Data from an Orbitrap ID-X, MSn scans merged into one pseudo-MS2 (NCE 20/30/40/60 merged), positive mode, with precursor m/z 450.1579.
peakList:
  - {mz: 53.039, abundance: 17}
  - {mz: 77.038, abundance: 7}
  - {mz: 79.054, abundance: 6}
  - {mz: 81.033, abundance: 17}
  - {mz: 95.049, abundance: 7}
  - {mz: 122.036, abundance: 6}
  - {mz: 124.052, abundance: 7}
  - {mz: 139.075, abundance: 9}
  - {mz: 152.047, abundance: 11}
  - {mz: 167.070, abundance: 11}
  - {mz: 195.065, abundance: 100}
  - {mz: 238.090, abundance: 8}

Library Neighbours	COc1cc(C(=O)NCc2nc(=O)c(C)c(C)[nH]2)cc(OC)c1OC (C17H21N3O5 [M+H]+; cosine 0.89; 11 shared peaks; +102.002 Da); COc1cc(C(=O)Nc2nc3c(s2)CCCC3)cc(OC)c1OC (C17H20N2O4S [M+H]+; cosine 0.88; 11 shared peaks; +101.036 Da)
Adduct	[M+H]+
Candidate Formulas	C22H27NO7S (-0.4 ppm), C11H29ClN9O4PS (+3.8 ppm), C14H26ClF2N5O7 (+3.9 ppm), C24H29Cl2NO3 (-4.1 ppm); 110 CHNOPSFCl formulas within 5 ppm
Formula	C22H27NO7S
Smiles	CCOC(=O)c1c(NC(=O)c2cc(OC)c(OC)c(OC)c2)sc2c1CC(C)(C)OC2
